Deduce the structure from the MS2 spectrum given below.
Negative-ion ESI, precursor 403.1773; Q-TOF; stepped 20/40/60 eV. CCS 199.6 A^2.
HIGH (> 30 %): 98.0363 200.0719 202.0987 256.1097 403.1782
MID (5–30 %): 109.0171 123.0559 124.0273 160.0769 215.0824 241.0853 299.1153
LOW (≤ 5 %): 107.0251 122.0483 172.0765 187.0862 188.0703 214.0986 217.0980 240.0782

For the [M-H]- case the neutral comes to 403.1773 + 1.0073 = 404.1846 Da.
Q: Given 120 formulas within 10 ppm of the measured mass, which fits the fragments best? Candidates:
C13H22F2N10O3 +0.3 ppm, 100%
C23H24N4O3 -0.7 ppm, 100%
C18H25ClN8O +1.5 ppm, 100%
C17H25N8O2P +1.9 ppm, 100%
Tied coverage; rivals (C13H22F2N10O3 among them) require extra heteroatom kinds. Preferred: C23H24N4O3, -0.7 ppm, RDBE 14.
Fragment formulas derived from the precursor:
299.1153 C15H15N4O3-, loss of C8H8
256.1097 C14H14N3O2-, loss of C9H9NO
240.0782 C13H10N3O2-, loss of C10H13NO
215.0824 C12H11N2O2-, loss of C11H12N2O
202.0987 C11H12N3O-, loss of C12H11NO2
160.0769 C10H10NO-, loss of C13H13N3O2
124.0273 C5H4N2O2-, loss of C18H19N2O
123.0559 C6H7N2O-, loss of C17H16N2O2
98.0363 C3H4N3O-, loss of C20H19NO2
Bond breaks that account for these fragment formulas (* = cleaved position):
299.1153 *NC(=O)Cc1noc(C2CC(=O)N(Cc3ccccc3)C2)n1
256.1097 *Cc1noc(C2CC(=O)N(Cc3ccccc3)C2)n1
240.0782 *c1noc(C2CC(=O)N(Cc3ccccc3)C2)n1
160.0769 *CC(=O)NCCc1ccccc1
Hence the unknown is c1cccc(CN2CC(c3nc(CC(=O)NCCc4ccccc4)no3)CC2=O)c1, corresponding to C23H24N4O3.
